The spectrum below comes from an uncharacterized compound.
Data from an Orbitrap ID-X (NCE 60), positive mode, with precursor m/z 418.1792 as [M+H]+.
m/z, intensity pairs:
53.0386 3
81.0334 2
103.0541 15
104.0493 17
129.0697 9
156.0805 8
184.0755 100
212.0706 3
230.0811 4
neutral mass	417.1722
formula	C21H27N3O4S
rdbe	10
smiles	CCS(=O)(=O)N(C)C1CCN(C(=O)c2nc(-c3ccccc3)oc2C2CC2)CC1
